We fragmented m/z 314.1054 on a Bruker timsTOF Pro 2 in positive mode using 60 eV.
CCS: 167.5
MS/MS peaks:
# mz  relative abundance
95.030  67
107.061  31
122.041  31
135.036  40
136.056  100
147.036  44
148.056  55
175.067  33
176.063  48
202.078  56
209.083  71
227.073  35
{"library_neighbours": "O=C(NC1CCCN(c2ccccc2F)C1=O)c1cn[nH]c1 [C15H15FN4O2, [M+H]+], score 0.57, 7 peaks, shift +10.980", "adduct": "[M+H]+", "formula": "C15H12FN5O2", "fragments": "95.030 C6H4F+", "smiles": "Cc1cn2c3c(=O)[nH]c(=O)n(C)c3nc2n1-c1ccccc1F", "name": "8-(2-fluorophenyl)-1,7-dimethyl-1H,2H,3H,4H,8H-imidazo[1,2-g]purine-2,4-dione"}
